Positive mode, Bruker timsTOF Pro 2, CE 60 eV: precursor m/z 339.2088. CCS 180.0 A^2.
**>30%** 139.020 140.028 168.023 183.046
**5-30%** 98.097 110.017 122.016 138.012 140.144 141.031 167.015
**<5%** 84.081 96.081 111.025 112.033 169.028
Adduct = [M+H]+
Neutral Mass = 338.2006
Precursor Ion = C18H28FN2O3+
Fragments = 183.046 C9H8FO3+, 167.015 C8H4FO3+, 140.144 C9H18N+, 140.028 C7H5FO2+, 139.020 C7H4FO2+, 138.012 C7H3FO2+, 110.017 C6H3FO+, 98.097 C6H12N+
Diagnostic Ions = 84.081 = tetrahydropyridinium (piperidine type)
Formula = C18H27FN2O3
Rdbe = 6
Groups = amide, methoxy, tertiary amine, benzene ring, piperidine, aryl fluoride
Smiles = CCCCN1CCC(NC(=O)c2c(F)ccc(OC)c2OC)CC1
